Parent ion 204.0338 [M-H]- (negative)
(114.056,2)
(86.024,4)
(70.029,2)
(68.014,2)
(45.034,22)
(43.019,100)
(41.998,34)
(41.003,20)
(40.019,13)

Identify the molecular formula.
C7H11NO4S
Assigned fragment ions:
86.024 C3H4NO2-, 45.034 C2H5O-, 43.019 C2H3O-, 41.998 CNO-, 41.003 C2HO-, 40.019 C2H2N-
Which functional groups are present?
carboxylic acid, carbamate, thioether
What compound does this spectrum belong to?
Telmesteine
What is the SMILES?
CCOC(=O)N1CSCC1C(=O)O
MS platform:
Orbitrap ID-X
Collision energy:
60% (normalized)
